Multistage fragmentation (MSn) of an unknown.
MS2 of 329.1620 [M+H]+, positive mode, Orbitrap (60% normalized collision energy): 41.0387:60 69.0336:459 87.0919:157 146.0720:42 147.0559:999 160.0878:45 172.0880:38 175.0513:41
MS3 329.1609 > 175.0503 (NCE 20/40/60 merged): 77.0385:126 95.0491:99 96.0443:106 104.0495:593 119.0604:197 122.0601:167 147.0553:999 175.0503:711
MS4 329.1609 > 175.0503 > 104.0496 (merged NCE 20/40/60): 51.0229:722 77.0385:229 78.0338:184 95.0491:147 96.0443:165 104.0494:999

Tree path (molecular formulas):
C17H21N4O3+ -(C8H14N2O)-> C9H7N2O2+ -(C2HNO2)-> C7H6N+
Give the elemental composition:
C17H20N4O3
Structure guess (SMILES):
O=C1CC(C(=O)N2CCN(C(=O)C3CC3)CC2)c2cccnc2N1
